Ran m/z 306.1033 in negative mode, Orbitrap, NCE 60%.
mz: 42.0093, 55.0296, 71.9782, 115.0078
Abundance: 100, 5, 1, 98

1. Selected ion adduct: [M-H]-
2. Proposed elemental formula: C13H17N5O2S
3. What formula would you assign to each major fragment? 115.0078 C2H3N4S-
4. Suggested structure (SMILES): n1(C)nnnc1SC(C)C(=O)Nc1ccc(OCC)cc1
5. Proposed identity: N-(4-ethoxyphenyl)-2-[(1-methyl-1H-tetrazol-5-yl)thio]propanamide
